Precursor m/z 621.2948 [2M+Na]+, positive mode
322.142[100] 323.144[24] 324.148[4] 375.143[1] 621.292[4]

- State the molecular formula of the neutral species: C18H21NO3
- Write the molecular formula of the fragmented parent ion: C36H42N2NaO6+
- Main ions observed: 322.142 C18H21NNaO3+
- Hydrogen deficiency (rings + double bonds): 9
- Which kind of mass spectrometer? Bruker timsTOF Pro 2
- CE: stepped 20/40/60 eV
- CCS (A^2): 263.6
